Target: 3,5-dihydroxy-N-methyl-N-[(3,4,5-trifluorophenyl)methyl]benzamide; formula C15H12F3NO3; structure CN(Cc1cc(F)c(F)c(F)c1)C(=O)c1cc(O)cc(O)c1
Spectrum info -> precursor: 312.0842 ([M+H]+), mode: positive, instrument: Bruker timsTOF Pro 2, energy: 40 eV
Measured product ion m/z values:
- Intense [>30%]: 145.027
- Moderate [5-30%]: 109.029 137.024 150.056
- Faint [<5%]: 81.033 125.020
